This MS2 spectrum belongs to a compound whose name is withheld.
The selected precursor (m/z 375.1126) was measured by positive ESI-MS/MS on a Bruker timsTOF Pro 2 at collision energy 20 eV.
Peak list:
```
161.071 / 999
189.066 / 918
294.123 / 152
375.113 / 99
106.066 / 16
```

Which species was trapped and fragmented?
[M+H]+
Formula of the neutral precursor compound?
C17H18N4O4S
Compound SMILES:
S(N)(=O)(=O)Cc1ccc(NC(=O)Cn2c(=O)n(C)c3ccccc32)cc1
